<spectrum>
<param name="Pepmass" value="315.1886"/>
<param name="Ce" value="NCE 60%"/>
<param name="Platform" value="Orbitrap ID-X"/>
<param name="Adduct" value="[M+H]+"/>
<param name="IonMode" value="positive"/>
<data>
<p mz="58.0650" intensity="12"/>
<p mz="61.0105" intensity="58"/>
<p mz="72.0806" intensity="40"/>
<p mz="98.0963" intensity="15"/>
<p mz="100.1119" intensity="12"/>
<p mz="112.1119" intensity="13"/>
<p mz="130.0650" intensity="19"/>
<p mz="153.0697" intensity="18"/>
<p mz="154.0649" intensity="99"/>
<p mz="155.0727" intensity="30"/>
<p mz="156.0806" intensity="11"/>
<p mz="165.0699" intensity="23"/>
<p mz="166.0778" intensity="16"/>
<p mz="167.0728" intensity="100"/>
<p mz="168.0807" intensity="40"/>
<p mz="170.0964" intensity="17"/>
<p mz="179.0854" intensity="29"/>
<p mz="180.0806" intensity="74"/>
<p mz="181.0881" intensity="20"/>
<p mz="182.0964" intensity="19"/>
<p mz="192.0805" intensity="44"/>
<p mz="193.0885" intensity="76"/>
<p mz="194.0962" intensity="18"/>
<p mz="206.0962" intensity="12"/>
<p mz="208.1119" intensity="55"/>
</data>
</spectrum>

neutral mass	314.1817
formula	C19H26N2S
rdbe	8
class	Organoheterocyclic compounds > Quinolines and derivatives > Indoloquinolines
name	pergolide
smiles	c12cccc3[nH]cc(c13)CC1C2CC(CSC)CN1CCC
